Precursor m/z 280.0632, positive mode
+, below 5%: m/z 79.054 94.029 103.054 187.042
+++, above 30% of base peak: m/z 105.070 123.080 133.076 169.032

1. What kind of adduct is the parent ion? [M+H]+
2. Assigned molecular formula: C13H13NO4S
3. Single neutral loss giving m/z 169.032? C5H5NO2
4. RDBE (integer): 8
5. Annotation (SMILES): Cc1ccc(S(=O)(=O)NC(=O)c2ccco2)cc1C
6. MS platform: Orbitrap ID-X
7. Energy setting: 30% (normalized)
